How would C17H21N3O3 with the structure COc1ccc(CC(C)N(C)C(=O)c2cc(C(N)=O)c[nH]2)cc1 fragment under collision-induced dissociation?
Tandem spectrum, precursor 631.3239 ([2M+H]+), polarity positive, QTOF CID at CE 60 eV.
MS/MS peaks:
91.056   2 = C7H7+
121.065   53 = C8H9O+
137.034   5 = C6H5N2O2+
149.097   100 = C10H13O+
180.139   6 = C11H18NO+
Collision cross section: 238.9
